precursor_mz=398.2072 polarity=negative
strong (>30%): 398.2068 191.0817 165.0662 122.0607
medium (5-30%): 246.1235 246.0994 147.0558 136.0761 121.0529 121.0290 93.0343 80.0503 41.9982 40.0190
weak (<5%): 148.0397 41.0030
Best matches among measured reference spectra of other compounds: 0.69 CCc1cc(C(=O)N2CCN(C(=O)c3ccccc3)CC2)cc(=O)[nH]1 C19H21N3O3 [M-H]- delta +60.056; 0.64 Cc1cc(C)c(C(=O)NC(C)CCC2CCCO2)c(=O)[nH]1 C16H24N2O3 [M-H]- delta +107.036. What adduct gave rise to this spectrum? [M-H]-. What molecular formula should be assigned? C22H29N3O4. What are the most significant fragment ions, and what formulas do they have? 246.1235 C13H16N3O2-, 191.0817 C10H11N2O2-, 165.0662 C8H9N2O2-, 136.0761 C8H10NO-, 122.0607 C7H8NO-, 121.0290 C7H5O2-, 80.0503 C5H6N-, 41.9982 CNO-. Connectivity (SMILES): COc1ccc(CN2CCC(NC(=O)c3c(C)cc(C)[nH]c3=O)CC2)cc1OC. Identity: EiM08-38956. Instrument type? Orbitrap ID-X, MSn scans merged into one pseudo-MS2. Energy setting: merged NCE 20/40/45/60.
